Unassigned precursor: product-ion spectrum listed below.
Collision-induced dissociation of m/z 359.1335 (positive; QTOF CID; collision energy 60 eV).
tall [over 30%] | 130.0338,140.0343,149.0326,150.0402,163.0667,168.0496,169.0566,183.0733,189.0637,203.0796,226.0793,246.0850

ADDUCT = [M+H]+
FORMULA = C15H17F3N4O3
SMILES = COCc1cc(C(=O)NCC2CCc3nc(C(F)(F)F)cn3C2)no1
